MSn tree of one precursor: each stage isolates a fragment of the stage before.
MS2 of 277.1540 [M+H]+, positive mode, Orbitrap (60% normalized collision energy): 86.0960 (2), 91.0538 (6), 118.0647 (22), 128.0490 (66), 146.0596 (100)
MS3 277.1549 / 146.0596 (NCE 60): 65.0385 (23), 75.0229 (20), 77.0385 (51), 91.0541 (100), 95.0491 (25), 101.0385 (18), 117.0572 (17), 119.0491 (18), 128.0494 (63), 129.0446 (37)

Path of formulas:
C15H21N2O3+, minus C6H13NO2 gives C9H8NO+
formula: C15H20N2O3
smiles: CC(C)CC(NC(=O)N1CCc2ccccc21)C(=O)O
name: (Indoline-1-carbonyl)-L-leucine
